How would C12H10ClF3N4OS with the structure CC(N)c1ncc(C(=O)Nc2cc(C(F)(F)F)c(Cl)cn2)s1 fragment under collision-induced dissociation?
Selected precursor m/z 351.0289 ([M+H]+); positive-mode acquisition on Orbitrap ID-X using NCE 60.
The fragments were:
peak_list <- data.frame(mz = c(44.0494, 58.9948, 83.0601, 86.0056, 112.0213, 127.0322, 197.9927, 222.9882, 251.9729, 280.9760),
  intensity = c(4, 37, 2, 7, 100, 2, 5, 18, 2, 3),
  assignment = c("C2H6N+", NA, NA, "C3H4NS+", "C5H6NS+", NA, NA, "C7H3ClF3N2O+", NA, NA))
